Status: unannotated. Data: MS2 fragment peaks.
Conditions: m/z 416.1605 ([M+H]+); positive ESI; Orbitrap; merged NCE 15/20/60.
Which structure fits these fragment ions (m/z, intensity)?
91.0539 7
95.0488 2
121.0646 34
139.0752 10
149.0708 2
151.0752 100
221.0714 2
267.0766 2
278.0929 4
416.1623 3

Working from [M+H]+: M = 416.1605 - 1.0073 = 415.1532 Da.
Mass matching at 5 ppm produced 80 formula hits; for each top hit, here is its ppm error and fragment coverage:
C24H21N3O4 0.0 ppm, 100%
C17H21N9O2S -1.6 ppm, 100%
C11H20F3N9O5 -1.7 ppm, 100%
C19H22ClN7O2 +2.1 ppm, 100%
C18H22N7O3P +2.5 ppm, 100%
Candidate C24H21N3O4 preferred (0.0 ppm, RDBE 16); candidates such as C17H21N9O2S achieve the same coverage only with more heteroatom kinds.
Main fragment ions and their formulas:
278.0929 C16H12N3O2+, loss of C8H10O2
151.0752 C9H11O2+, loss of C15H11N3O2
139.0752 C8H11O2+, loss of C16H11N3O2
121.0646 C8H9O+, loss of C16H13N3O3; methoxybenzyl
91.0539 C7H7+, loss of C17H15N3O4; benzyl/tropylium
Each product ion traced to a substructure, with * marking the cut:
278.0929 *CNC(=O)c1nn(-c2ccccc2)c2ccccc2c1=O
151.0752 *Cc1ccc(OC)cc1OC
139.0752 *c1ccc(OC)cc1OC
With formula C24H21N3O4, the structure that explains the spectrum is c1ccc(-n2nc(C(=O)NCc3ccc(OC)cc3OC)c(=O)c3ccccc32)cc1.
